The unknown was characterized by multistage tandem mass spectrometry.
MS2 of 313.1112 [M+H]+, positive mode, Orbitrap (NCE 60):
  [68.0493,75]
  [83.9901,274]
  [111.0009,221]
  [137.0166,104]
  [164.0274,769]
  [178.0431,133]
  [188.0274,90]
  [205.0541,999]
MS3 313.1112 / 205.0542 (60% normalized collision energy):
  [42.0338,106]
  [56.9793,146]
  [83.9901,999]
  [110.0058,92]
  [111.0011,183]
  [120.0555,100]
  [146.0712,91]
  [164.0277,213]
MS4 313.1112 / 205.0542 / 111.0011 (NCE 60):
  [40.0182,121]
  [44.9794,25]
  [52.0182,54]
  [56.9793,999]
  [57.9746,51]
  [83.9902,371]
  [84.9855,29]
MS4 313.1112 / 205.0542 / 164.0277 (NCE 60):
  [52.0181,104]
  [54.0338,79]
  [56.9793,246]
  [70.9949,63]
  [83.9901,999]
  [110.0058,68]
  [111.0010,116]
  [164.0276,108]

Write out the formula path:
C16H17N4OS+, minus C7H8O gives C9H9N4S+, minus C5H6N2 gives C4H3N2S+
C16H17N4OS+, minus C7H8O gives C9H9N4S+, minus C2H3N gives C7H6N3S+
1. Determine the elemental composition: C16H16N4OS
2. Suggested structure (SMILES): COc1ccc(Sc2nccnc2-n2nc(C)cc2C)cc1
